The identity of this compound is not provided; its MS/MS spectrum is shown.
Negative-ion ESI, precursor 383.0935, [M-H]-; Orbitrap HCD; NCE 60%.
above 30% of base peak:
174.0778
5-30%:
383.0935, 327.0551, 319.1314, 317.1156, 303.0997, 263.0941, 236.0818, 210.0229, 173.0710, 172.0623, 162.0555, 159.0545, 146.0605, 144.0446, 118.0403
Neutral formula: C17H16N6O3S
Functional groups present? lactam, aniline nitrogen, sulfonamide, benzene ring, pyridine
Assigned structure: c1ncc(-c2nncn2C)cc1NS(=O)(=O)c1ccc2c(c1)CCC(=O)N2
